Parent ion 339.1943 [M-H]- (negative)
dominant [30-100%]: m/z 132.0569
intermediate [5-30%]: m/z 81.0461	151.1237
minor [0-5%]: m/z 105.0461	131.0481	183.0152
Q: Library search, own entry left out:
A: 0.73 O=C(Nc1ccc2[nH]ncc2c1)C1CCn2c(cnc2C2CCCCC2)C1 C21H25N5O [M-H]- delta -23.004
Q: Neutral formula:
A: C18H24N6O
Q: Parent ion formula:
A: C18H23N6O-
Q: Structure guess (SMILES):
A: n12cc(C)ccc1nnc2CNC(=O)c1cnn(C(CC)CC)c1C
Q: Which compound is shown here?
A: 5-methyl-N-({6-methyl-[1,2,4]triazolo[4,3-a]pyridin-3-yl}methyl)-1-(pentan-3-yl)-1H-pyrazole-4-carboxamide
Q: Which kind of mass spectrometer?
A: Bruker timsTOF Pro 2
Q: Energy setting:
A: 40 eV
Q: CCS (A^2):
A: 189.0
